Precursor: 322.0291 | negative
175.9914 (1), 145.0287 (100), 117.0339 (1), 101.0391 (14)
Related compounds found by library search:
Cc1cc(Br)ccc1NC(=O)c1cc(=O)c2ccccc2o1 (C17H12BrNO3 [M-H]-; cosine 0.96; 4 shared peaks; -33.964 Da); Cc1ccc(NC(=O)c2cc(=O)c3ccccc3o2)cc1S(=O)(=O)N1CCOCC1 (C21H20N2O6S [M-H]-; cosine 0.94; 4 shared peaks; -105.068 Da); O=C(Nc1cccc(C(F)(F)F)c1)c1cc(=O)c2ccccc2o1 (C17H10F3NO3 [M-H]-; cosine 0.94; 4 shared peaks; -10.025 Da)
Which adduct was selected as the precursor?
[M-H]-
Calculate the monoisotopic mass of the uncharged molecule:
323.0365
Chemical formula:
C16H9N3O3S
Give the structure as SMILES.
O=C(Nc1ccc2nsnc2c1)c1coc2ccccc2c1=O
MS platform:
Orbitrap ID-X
CE:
60% (normalized)
